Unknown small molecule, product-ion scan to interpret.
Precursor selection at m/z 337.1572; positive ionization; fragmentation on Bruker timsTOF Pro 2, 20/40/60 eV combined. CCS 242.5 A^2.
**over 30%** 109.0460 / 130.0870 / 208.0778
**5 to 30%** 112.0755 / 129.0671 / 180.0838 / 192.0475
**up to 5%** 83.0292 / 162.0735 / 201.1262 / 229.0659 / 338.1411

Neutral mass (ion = [M+H]+): 337.1572 - 1.0073 = 336.1499 Da.
Tolerance 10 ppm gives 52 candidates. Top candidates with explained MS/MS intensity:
C11H25N6O2PS +0.6 ppm, 77%
C10H21FN8O2S +2.1 ppm, 97%
C17H21FN2O4 +4.1 ppm, 97%
C17H22ClFN4 -5.3 ppm, 77%
C13H20N8OS +5.5 ppm, 76%
Rather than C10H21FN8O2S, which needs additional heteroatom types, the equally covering C17H21FN2O4 is selected (+4.1 ppm, RDBE 8).
My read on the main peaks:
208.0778 C11H11FNO2+, loss of C6H11NO2
192.0475 C10H7FNO2+, loss of C7H15NO2
180.0838 C10H11FNO+, loss of C7H11NO3
130.0870 C6H12NO2+, loss of C11H10FNO2
129.0671 C5H9N2O2+, loss of C12H13FO2
112.0755 C6H10NO+, loss of C11H12FNO3
109.0460 C7H6F+, loss of C10H16N2O4; fluorobenzyl
Here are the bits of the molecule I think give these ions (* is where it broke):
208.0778 *C(=O)CN(C)C(=O)Cc1cccc(F)c1
192.0475 *C(=O)CN(*)C(=O)Cc1cccc(F)c1
180.0838 *CN(C)C(=O)Cc1cccc(F)c1
130.0870 *N1CCCC(C(=O)O)C1
Everything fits CN(CC(=O)N1CCCC(C(=O)O)C1)C(=O)Cc1cccc(F)c1, a C17H21FN2O4 molecule.
